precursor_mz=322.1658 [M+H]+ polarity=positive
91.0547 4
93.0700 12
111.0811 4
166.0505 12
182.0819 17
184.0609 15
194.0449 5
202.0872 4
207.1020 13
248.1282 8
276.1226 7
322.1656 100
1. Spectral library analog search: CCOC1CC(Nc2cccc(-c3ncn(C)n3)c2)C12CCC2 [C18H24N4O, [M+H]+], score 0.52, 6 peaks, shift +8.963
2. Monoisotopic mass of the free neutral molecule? 321.1576
3. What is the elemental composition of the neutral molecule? C17H23NO5
4. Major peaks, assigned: 184.0609 C8H10NO4+; 182.0819 C9H12NO3+; 166.0505 C8H8NO3+
5. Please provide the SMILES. CCOC1CC(N(C)C(=O)c2cc(=O)c(OC)co2)C12CCC2
6. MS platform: Bruker timsTOF Pro 2
7. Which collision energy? 20 eV
8. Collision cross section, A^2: 181.2
